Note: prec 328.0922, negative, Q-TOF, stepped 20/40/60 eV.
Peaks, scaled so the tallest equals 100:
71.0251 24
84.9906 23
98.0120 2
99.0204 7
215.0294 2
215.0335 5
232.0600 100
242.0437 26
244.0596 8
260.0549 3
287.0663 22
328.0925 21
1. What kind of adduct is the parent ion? [M-H]-
2. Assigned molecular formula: C14H14F3N3O3
3. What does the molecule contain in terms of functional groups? amide; benzene ring; trifluoromethyl
4. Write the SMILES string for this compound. Cc1noc(CNC(=O)CCc2ccc(OC(F)(F)F)cc2)n1
